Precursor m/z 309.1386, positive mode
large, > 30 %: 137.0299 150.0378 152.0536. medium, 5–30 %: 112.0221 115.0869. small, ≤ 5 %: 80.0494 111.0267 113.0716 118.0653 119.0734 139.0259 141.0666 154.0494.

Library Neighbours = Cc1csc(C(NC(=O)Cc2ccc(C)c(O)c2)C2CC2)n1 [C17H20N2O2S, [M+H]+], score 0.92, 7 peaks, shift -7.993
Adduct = [M+H]+
Candidate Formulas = C15H26Cl2O2 (+1.1 ppm), C12H14F2N8 (+1.2 ppm), C14H20N4O2S (+2.0 ppm), C13H24O6S (+6.4 ppm), C18H22ClFO (-9.7 ppm); 35 CHNOPSFCl formulas within 10 ppm
Formula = C14H20N4O2S
Fragments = 152.0536 C8H10NS+; 150.0378 C8H8NS+; 137.0299 C7H7NS+; 115.0869 C5H11N2O+; 112.0221 C5H6NS+
Groups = lactam; urea; thiazole
Smiles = n1c(C)csc1C(NC(=O)NC1CCN(C)C1=O)C1CC1
Instrument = Bruker timsTOF Pro 2
Collision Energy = 40 eV
Ccs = 169.8
